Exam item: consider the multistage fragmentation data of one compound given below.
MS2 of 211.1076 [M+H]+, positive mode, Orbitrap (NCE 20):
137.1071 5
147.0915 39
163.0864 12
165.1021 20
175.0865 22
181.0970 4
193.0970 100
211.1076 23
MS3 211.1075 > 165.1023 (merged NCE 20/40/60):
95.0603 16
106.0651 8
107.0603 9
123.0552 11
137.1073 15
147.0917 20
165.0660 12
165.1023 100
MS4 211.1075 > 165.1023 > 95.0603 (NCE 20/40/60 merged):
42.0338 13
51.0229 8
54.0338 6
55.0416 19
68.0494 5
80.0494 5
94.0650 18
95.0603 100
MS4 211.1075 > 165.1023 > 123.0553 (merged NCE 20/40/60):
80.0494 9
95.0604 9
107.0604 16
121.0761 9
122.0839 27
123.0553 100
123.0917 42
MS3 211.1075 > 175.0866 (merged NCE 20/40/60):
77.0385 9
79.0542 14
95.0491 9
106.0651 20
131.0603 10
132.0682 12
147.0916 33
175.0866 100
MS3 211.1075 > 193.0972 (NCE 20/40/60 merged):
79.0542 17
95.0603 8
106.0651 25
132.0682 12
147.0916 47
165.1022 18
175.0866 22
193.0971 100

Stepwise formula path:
C10H15N2O3+ -(CH2O2)-> C9H13N2O+ -(C4H6O)-> C5H7N2+
C10H15N2O3+ -(CH2O2)-> C9H13N2O+ -(C3H6)-> C6H7N2O+
C10H15N2O3+ -(H4O2)-> C10H11N2O+
C10H15N2O3+ -(H2O)-> C10H13N2O2+
formula: C10H14N2O3
smiles: O1CCC(c2nn(C)cc2C(=O)O)CC1
